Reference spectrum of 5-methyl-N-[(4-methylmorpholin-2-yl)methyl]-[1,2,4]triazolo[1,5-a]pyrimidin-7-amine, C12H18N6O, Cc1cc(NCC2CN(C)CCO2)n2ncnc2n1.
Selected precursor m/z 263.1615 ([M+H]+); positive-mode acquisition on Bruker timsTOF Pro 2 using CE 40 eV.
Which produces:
[72.0818|15, 109.0518|19, 112.0767|22, 114.0924|50, 135.0677|100, 147.0676|13, 162.0788|20, 188.0943|24]
Collision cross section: 159.8
